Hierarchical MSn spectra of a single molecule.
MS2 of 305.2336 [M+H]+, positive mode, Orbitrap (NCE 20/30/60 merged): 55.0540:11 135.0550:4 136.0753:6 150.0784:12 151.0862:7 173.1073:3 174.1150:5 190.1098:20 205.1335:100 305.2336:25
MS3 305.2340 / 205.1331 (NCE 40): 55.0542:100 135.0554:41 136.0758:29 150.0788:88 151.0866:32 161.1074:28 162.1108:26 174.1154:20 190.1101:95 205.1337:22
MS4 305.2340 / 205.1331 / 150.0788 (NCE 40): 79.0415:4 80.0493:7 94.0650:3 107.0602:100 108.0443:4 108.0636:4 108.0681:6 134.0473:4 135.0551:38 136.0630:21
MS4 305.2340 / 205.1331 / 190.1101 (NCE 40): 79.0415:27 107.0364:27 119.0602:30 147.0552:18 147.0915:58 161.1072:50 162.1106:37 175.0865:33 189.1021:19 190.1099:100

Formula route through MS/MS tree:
C17H29N4O+, minus C5H12N2 gives C12H17N2O+, minus C4H7 gives C8H10N2O+
C17H29N4O+, minus C5H12N2 gives C12H17N2O+, minus CH3 gives C11H14N2O+
Q: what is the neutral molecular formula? C17H28N4O
Which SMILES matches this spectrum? COc1cc(N2CCC(N3CCN(C)CC3)CC2)ccc1N
